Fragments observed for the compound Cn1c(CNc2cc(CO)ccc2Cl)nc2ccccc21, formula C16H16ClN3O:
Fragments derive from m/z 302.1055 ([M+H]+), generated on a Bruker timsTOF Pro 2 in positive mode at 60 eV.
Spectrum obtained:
mz <- c(77.039, 92.050, 103.042, 104.049, 117.058, 118.065, 128.050, 145.077)
rel <- c(35, 21, 26, 14, 11, 14, 19, 100)
assignment <- c("C6H5+", "C6H6N+", "C7H5N+", "C7H6N+", "C8H7N+", "C8H8N+", "C9H6N+", "C9H9N2+")
CCS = 167.8
